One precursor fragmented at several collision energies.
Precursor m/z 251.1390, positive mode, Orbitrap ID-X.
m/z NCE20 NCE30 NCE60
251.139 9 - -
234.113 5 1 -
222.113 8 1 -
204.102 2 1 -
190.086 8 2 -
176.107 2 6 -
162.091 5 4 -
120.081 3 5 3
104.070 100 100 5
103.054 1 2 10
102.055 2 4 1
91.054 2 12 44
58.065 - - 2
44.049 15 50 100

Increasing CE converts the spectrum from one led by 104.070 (C4H10NO2+) to one led by 44.049 (C2H6N+).
Adduct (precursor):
[M+H]+
Which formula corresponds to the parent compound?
C13H18N2O3
Proposed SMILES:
COC(=O)C(C)NC(=O)C(CN)c1ccccc1
